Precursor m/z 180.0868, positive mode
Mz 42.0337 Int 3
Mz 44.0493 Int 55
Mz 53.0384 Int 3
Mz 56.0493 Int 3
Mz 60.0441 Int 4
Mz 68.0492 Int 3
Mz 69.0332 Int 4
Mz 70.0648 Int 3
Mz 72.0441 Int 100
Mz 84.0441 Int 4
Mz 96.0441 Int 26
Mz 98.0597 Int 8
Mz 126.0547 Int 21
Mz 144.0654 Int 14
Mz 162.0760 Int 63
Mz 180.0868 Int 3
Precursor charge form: [M+H]+. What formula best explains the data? C6H13NO5. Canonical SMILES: NC1C(O)OC(CO)C(O)C1O. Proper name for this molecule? D-Galactosamine. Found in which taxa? Escherichia coli. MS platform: Orbitrap ID-X. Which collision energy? merged NCE 15/20/60.
